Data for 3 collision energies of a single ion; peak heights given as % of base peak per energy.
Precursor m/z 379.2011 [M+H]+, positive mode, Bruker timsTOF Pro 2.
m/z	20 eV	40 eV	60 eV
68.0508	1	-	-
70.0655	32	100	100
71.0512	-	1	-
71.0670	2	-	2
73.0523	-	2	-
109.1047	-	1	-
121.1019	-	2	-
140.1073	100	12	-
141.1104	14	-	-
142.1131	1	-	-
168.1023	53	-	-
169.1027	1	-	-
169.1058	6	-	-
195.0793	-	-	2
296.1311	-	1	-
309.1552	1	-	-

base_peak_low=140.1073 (C8H14NO+); base_peak_high=70.0655 (C4H8N+)
fragments	168.1023 C9H14NO2+, 140.1073 C8H14NO+, 70.0655 C4H8N+
formula	C23H26N2O3
smiles	CCCC(=O)N1CCCC1C(=O)Nc1cccc(-c2ccc3c(c2)CCO3)c1
